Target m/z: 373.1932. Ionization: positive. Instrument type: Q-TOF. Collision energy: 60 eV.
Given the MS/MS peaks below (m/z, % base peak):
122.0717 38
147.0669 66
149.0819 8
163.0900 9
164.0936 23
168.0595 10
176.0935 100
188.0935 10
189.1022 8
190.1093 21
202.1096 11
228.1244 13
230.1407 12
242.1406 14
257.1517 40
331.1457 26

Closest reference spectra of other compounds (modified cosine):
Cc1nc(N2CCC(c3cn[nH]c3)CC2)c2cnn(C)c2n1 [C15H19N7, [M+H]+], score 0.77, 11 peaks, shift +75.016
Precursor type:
[M+H]+
Proposed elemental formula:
C17H24N8S
Annotated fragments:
331.1457 C14H19N8S+, 168.0595 C7H10N3S+, 149.0819 C7H9N4+, 147.0669 C7H7N4+, 122.0717 C6H8N3+
Structural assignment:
Cc1nc(Sc2nnc(C3CCNCC3)n2C(C)C)c2cnn(C)c2n1
